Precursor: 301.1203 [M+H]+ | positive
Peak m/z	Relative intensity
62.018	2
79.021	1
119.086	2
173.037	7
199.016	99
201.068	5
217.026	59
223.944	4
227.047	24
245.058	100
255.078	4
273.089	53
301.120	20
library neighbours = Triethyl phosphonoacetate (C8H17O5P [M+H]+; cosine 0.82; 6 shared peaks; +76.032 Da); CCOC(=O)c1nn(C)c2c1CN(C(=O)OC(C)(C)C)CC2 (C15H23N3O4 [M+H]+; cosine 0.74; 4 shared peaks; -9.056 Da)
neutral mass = 300.1127
candidate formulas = C14H21O5P (+1.2 ppm), C19H15F3 (+1.5 ppm), C12H22ClFO5 (-3.2 ppm); 22 CHNOPSFCl formulas within 5 ppm
formula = C14H21O5P
fragments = 273.089 C12H18O5P+; 255.078 C12H16O4P+; 245.058 C10H14O5P+; 227.047 C10H12O4P+; 201.068 C9H14O3P+
neutral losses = C2H4 (ethylene) to 273.089, C2H6O (ethanol) to 255.078
smiles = CCOC(=O)c1ccc(CP(=O)(OCC)OCC)cc1
instrument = Orbitrap ID-X
collision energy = NCE 20
